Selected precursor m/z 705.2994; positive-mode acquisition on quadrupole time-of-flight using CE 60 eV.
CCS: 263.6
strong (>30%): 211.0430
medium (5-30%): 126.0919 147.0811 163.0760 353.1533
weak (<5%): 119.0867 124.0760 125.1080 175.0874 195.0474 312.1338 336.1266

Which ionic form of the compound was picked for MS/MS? [2M+H]+
Write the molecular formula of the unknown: C17H24N2O4S
Which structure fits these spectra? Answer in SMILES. CC1(C)Cc2cc(S(=O)(=O)NC3CCC(=O)NC3(C)C)ccc2O1
